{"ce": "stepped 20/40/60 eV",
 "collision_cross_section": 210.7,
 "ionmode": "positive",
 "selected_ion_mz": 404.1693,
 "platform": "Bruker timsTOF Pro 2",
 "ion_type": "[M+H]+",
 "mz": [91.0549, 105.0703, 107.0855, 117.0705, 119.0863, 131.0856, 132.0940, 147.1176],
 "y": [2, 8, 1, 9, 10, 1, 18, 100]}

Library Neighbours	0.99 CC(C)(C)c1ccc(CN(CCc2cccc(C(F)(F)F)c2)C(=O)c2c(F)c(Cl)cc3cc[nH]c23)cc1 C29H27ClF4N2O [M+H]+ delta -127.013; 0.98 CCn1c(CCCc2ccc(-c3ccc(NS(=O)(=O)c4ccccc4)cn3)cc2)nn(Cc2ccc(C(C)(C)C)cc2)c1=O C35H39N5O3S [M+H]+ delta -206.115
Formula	C22H26FNO3S
Rdbe	10
Name	N-[(4-tert-butylphenyl)methyl]-N-(1,1-dioxo-1lambda6-thiolan-3-yl)-2-fluorobenzamide
Smiles	N(Cc1ccc(C(C)(C)C)cc1)(C(=O)c1ccccc1F)C1CCS(=O)(=O)C1
